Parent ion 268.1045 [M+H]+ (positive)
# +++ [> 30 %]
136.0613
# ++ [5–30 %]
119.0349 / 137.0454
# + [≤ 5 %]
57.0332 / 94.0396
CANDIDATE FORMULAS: C10H19ClFN3S (0.0 ppm), C10H13N5O4 (+1.8 ppm), C8H18N3O5P (-4.4 ppm); 8 CHNOPSFCl formulas within 5 ppm
FORMULA: C10H13N5O4
CLASS: Nucleosides, nucleotides, and analogues / Purine nucleosides
NP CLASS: Carbohydrates; Nucleosides; Purine nucleos(t)ides
SMILES: Nc1ncnc2c1ncn2C1OC(CO)C(O)C1O
INSTRUMENT: Orbitrap ID-X
COLLISION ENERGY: NCE 60%
